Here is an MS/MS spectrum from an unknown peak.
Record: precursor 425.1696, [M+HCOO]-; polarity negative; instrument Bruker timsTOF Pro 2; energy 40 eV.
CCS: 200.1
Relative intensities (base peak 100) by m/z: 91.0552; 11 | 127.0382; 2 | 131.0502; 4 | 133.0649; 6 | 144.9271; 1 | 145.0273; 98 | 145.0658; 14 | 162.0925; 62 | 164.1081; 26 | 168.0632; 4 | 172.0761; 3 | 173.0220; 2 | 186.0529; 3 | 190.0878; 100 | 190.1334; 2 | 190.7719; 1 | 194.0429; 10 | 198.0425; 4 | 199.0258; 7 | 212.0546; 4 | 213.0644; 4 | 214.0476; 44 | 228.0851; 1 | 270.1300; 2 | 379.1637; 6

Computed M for [M+HCOO]-: 425.1696 - 44.9982 = 380.1714
Candidate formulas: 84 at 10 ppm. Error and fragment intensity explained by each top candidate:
C20H23F3N2O2 +0.6 ppm, 99%
C18H20N8O2 +1.3 ppm, 99%
C15H21FN8O3 -1.8 ppm, 99%
C20H23F3N2O2 or C18H20N8O2? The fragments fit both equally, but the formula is C20H23F3N2O2 (+0.6 ppm, RDBE 9).
Sub-formulas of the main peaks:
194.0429 C10H6F2NO-, loss of C11H18FNO3
190.0878 C11H12NO2-, loss of C10H12F3NO2
164.1081 C10H14NO-, loss of C11H10F3NO3
162.0925 C10H12NO-, loss of C11H12F3NO3
145.0658 C10H9O-, loss of C11H15F3N2O3
145.0273 C7H4F3-, loss of C14H20N2O4
91.0552 C7H7-, loss of C14H17F3N2O4
Fragmentation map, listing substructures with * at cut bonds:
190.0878 *C(=O)NCC(O)CCc1ccccc1
164.1081 *NCC(O)CCc1ccccc1
162.0925 *NCC(O)CCc1ccccc1
145.0273 *c1ccc(C(F)(F)F)cc1
Best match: 3-(2-hydroxy-4-phenylbutyl)-1-{1-[4-(trifluoromethyl)phenyl]ethyl}urea (C20H23F3N2O2), SMILES CC(NC(=O)NCC(O)CCc1ccccc1)c1ccc(C(F)(F)F)cc1
This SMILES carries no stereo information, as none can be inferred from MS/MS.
